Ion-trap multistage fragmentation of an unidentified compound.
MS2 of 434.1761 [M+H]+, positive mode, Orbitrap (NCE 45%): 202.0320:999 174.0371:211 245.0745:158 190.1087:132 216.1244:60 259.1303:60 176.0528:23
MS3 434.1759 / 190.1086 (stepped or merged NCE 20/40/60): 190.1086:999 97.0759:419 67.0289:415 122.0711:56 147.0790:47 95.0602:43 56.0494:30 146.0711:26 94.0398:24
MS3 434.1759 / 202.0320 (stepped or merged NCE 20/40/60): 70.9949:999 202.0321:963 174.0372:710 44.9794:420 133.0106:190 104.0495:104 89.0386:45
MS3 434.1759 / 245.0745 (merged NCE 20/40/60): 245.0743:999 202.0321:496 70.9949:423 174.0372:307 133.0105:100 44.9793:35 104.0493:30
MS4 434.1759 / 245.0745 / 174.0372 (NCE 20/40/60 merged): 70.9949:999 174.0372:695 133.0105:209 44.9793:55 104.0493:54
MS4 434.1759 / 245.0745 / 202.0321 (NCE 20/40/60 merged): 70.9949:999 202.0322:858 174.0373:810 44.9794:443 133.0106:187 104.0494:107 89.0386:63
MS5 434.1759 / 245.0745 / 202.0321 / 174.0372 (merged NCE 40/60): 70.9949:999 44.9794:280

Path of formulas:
C22H24N7OS+, minus C13H12N2OS gives C9H12N5+
C22H24N7OS+, minus C11H16N6 gives C11H8NOS+
C22H24N7OS+, minus C9H11N5 gives C13H13N2OS+, minus C3H5NO gives C10H8NS+
C22H24N7OS+, minus C9H11N5 gives C13H13N2OS+, minus C2H5N gives C11H8NOS+, minus CO gives C10H8NS+
Elemental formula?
C22H23N7OS
Which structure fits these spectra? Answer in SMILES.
Cc1cc(C)n(-c2cc(NCCNC(=O)c3sc(-c4ccccc4)nc3C)ncn2)n1
